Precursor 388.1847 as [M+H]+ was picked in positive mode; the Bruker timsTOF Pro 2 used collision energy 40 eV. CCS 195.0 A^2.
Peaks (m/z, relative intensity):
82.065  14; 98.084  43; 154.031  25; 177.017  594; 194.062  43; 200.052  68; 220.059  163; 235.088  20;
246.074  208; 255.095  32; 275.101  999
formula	C18H24F3N3O3
smiles	Cc1cc(C(=O)N2CCN(CC(=O)N3CCCCC3)CC2)c(C(F)(F)F)o1
